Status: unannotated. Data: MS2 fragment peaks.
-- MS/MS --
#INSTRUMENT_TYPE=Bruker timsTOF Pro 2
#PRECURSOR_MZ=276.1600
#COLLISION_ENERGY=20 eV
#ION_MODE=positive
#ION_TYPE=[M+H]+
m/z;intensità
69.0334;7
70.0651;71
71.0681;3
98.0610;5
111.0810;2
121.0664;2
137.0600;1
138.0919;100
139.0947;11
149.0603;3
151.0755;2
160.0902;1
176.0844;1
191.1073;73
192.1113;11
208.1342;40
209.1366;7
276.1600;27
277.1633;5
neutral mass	275.1521
fragments	191.1073 C12H15O2+; 138.0919 C8H12NO+; 70.0651 C4H8N+
formula	C16H21NO3
rdbe	7
smiles	COc1ccc(OC)c(C2CCCN2C(=O)C2CC2)c1
